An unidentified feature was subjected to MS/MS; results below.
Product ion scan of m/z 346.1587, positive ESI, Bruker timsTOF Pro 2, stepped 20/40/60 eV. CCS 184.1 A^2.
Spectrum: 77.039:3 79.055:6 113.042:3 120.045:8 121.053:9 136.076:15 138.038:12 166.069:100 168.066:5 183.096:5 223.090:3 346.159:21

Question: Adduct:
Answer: [M+H]+
Question: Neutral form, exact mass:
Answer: 345.1511
Question: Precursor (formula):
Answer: C18H24N3O2S+
Question: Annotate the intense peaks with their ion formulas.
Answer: 166.069 C9H12NS+; 138.038 C7H8NS+; 136.076 C8H10NO+
Question: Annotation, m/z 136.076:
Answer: C8H10NO+
Question: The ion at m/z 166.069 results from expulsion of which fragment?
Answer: C9H12N2O2
Question: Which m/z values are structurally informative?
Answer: 77.039 = phenyl
Question: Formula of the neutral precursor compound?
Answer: C18H23N3O2S
Question: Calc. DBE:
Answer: 9
Question: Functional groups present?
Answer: amide; methoxy; aniline nitrogen; benzene ring; thiazole
Question: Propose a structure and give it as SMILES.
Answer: COc1ccccc1NCC(=O)NC(C)c1nc2c(s1)CCCC2
